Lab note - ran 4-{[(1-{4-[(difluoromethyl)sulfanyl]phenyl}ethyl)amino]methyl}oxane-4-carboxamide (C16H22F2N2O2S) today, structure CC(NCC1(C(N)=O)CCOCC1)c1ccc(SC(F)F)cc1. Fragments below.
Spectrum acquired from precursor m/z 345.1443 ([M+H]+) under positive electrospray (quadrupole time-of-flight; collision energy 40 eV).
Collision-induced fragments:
103.055/5% (C8H7+)
104.062/6% (C8H8+)
123.061/8%
134.053/4%
135.027/7% (C8H7S+)
136.035/31% (C8H8S+)
137.042/44% (C8H9S+)
139.038/2%
142.087/13% (C7H12NO2+)
147.027/13%
167.033/5% (C9H8FS+)
187.040/100% (C9H9F2S+)
189.037/6%
Collision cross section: 180.1
